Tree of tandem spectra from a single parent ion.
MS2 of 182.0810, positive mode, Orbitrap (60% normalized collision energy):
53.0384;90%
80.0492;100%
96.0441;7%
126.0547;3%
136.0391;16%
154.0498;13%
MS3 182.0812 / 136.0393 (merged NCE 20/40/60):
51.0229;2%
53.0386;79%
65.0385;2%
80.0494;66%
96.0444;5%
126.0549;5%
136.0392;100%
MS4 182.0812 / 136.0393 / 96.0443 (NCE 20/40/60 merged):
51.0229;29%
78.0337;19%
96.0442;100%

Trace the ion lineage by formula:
C9H12NO3+, minus C2H6O gives C7H6NO2+, minus C2O gives C5H6NO+
ADDUCT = [M+H]+
FORMULA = C9H11NO3
SMILES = CCOc1nccc(C)c1C(=O)O
NAME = 2-ethoxy-4-methylpyridine-3-carboxylic acid
